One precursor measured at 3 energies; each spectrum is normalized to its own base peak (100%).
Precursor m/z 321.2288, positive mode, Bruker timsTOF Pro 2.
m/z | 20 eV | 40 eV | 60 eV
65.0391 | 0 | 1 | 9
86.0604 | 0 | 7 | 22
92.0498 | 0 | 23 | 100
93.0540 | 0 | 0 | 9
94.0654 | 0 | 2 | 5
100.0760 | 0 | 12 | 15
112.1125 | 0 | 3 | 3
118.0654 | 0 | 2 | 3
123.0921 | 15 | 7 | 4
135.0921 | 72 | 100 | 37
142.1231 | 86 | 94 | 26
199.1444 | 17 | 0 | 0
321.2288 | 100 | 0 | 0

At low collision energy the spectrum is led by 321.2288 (C17H29N4O2+); at high energy, 92.0498 (C6H6N+) takes over.
In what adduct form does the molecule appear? [M+H]+
Anyone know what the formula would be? C17H28N4O2
Suggested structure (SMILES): CCCCN1CCOCC1C(=O)NCc1cccnc1N(C)C
Exam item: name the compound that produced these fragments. 4-butyl-N-{[2-(dimethylamino)pyridin-3-yl]methyl}morpholine-3-carboxamide
